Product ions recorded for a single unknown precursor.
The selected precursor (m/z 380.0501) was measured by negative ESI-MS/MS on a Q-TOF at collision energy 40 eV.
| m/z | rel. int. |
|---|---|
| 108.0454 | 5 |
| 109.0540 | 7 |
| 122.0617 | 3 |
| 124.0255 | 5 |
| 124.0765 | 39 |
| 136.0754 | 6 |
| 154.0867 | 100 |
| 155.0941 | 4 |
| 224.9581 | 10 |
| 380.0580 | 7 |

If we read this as [M-H]-, the neutral should be 380.0501 + 1.0073 = 381.0574 Da.
Allowing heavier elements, C17H20BrNO4 fits at -0.5 ppm (RDBE 8).
MS2 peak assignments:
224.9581 C9H6BrO2-, loss of C8H13NO2
154.0867 C8H12NO2-, loss of C9H7BrO2
124.0765 C7H10NO-, loss of C10H9BrO3
109.0540 C6H7NO-, loss of C11H12BrO3
108.0454 C6H6NO-, loss of C11H13BrO3
Suggested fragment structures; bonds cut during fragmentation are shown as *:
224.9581 *C(CC(=O)O)c1ccc(Br)cc1
154.0867 *NC(=O)C1CC12CCOCC2
This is 3-(4-bromophenyl)-3-({6-oxaspiro[2.5]octan-1-yl}formamido)propanoic acid (C17H20BrNO4): O=C(O)CC(NC(=O)C1CC12CCOCC2)c1ccc(Br)cc1
